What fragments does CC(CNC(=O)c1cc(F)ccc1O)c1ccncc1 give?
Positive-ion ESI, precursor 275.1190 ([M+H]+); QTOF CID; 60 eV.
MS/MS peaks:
120.082 100
104.050 20
118.066 19
105.058 19
93.058 18
79.042 11 C5H5N+
77.039 10 C6H5+
80.050 10 C5H6N+
92.050 10
91.055 10
139.020 7 C7H4FO2+
83.029 6 C5H4F+
93.071 5
103.055 4 C8H7+
111.025 3 C6H4FO+
108.081 3
CCS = 163.4
